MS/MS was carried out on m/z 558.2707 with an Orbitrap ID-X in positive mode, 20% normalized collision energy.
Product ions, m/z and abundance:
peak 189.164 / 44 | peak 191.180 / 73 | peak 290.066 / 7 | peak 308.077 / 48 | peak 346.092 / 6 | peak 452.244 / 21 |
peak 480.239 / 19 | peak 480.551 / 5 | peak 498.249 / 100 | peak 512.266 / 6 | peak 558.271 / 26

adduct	[M+H]+
formula	C30H39NO9
fragments	512.266 C29H38NO7+; 498.249 C28H36NO7+; 480.239 C28H34NO6+; 452.244 C27H34NO5+; 308.077 C14H14NO7+; 290.066 C14H12NO6+; 191.180 C14H23+; 189.164 C14H21+
class	Carboxylic acids and derivatives / Amino acids, peptides, and analogues
smiles	CC(=O)OC1CCC2(C)C(CCC(C)C23Cc2c(O)cc4c(c2O3)CN(C(CCC(=O)O)C(=O)O)C4=O)C1(C)C
